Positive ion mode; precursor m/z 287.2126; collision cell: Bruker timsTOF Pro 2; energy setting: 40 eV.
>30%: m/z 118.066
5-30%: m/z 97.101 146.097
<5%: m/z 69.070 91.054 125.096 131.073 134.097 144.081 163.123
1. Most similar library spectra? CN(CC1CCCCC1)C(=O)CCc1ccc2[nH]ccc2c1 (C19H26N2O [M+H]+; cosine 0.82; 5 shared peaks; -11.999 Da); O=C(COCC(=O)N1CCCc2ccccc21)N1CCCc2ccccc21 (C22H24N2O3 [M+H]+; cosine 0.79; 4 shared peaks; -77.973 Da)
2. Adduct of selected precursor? [M+H]+
3. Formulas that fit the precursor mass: C18H26N2O (+2.8 ppm), C17H31ClO (-3.6 ppm), C8H24F2N8O (+4.2 ppm), C13H26F4N2 (+7.4 ppm), C11H23FN8 (+8.2 ppm); 8 CHNOPSFCl formulas within 10 ppm
4. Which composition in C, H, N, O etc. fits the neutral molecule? C18H26N2O
5. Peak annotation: 163.123 C10H15N2+, 146.097 C10H12N+, 118.066 C8H8N+, 97.101 C7H13+
6. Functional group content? amide, aniline nitrogen, benzene ring
7. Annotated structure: O=C(CC1CCCCC1)NCCC1CNc2ccccc21
